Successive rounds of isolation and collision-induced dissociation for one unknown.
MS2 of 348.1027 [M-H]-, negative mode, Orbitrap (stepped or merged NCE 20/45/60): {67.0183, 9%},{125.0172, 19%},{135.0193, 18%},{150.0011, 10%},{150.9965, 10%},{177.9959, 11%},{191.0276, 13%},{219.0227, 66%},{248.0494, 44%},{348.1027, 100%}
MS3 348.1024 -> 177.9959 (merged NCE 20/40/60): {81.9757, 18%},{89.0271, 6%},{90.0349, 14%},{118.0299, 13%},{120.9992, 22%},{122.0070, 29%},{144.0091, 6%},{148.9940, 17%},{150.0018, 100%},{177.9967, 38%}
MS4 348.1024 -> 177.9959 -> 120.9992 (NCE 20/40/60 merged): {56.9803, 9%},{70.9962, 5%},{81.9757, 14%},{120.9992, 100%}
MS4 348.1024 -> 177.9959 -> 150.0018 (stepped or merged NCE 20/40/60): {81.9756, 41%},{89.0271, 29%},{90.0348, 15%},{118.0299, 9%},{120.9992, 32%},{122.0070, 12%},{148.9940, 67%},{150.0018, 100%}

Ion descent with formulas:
C16H18N3O4S- -(C8H14N2O2)-> C8H4NO2S- -(C2HO2)-> C6H3NS-
C16H18N3O4S- -(C8H14N2O2)-> C8H4NO2S- -(CO)-> C7H4NOS-
- Identify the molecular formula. C16H19N3O4S
- Which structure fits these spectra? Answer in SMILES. CC(C)(C)OC(=O)N1CCc2nc(NC(=O)c3ccoc3)sc2C1
